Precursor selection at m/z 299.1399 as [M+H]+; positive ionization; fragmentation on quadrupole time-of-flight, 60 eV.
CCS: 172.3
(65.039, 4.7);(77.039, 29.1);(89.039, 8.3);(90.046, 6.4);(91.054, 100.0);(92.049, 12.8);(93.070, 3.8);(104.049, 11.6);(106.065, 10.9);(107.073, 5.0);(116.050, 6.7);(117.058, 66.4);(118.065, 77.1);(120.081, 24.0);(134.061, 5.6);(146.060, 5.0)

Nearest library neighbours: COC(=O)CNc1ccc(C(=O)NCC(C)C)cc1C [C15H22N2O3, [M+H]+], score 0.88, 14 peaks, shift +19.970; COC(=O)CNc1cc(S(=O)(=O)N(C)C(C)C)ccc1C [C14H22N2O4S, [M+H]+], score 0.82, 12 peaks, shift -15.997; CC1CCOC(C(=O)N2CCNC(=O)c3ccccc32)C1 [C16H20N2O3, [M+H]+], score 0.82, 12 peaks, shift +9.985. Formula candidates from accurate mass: C15H23O4P (-2.6 ppm), C17H18N2O3 (+3.0 ppm), C15H15FN6 (-5.4 ppm), C9H23ClN6OS (-5.5 ppm), C12H16F2N6O (-9.2 ppm); 32 CHNOPSFCl formulas within 10 ppm. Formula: C17H18N2O3. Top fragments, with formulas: 118.065 C8H8N+, 117.058 C8H7N+, 91.054 C7H7+. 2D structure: COC(=O)CNc1cc(C(=O)Nc2ccccc2)ccc1C.
